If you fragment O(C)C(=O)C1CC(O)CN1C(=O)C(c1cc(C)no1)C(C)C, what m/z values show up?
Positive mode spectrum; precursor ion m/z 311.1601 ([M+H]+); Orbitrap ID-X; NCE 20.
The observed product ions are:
peak(146.0812, 100) = C6H12NO3+
peak(86.0600, 90) = C4H8NO+
peak(251.1390, 54) = C13H19N2O3+
peak(138.0914, 24) = C8H12NO+
peak(311.1601, 18) = C15H23N2O5+
peak(279.1340, 11) = C14H19N2O4+
peak(128.0706, 5) = C6H10NO2+
peak(82.0287, 5) = C4H4NO+
peak(68.0494, 4) = C4H6N+
peak(166.0863, 3) = C9H12NO2+
